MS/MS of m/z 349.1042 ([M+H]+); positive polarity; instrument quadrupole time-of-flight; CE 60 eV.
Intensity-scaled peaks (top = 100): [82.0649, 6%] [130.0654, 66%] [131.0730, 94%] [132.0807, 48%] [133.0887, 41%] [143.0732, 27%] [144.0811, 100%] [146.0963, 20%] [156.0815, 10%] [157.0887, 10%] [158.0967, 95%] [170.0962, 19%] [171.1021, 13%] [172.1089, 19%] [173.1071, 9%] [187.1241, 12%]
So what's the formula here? C17H20N2O2S2
Suggested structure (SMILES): Cc1ccc2c(c1)C1CN(C)CCC1N2S(=O)(=O)c1cccs1
